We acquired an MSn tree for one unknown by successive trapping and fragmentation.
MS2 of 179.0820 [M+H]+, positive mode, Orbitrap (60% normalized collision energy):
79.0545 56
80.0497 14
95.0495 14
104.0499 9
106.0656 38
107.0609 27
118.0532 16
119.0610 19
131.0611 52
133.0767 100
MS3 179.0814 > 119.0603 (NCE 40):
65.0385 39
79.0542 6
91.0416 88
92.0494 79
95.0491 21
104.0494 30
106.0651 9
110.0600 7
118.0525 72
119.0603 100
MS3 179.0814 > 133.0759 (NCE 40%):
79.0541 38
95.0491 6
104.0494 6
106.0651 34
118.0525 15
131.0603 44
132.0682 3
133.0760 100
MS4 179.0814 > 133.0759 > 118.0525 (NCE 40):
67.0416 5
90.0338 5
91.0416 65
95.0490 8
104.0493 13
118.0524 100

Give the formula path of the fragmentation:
C9H11N2O2+ -(C2H4O2)-> C7H7N2+
C9H11N2O2+ -(CH2O2)-> C8H9N2+ -(CH3)-> C7H6N2+
{"formula": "C9H10N2O2", "smiles": "O=C(O)C1CCc2ncncc2C1"}
